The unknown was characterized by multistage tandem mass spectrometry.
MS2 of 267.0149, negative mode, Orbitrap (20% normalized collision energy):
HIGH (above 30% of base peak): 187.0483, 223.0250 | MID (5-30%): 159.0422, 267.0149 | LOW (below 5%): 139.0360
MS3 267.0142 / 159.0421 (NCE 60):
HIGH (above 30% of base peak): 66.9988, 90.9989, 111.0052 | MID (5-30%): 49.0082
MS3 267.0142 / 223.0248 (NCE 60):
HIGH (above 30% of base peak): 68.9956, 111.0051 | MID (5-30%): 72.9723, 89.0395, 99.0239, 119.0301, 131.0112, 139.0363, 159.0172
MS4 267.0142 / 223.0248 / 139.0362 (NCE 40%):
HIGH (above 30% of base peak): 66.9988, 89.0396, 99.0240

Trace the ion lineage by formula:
C9H7ClF3N2O2-, minus CO2 gives C8H7ClF3N2-
1. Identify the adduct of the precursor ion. [M-H]-
2. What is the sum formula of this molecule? C9H8ClF3N2O2
3. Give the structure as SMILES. c1(C2CC2)c(Cl)c(C(F)(F)F)nn1CC(=O)O
